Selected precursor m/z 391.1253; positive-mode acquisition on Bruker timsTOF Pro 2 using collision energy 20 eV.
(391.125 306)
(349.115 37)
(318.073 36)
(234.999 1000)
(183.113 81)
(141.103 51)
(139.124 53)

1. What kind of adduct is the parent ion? [M+H]+
2. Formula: C20H23ClN2O2S
3. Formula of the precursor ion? C20H24ClN2O2S+
4. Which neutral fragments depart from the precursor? C2H2O (ketene) to 349.115
5. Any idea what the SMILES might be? CC(=O)N(C)C1CCN(C(=O)c2cc(C)c(-c3cccc(Cl)c3)s2)CC1
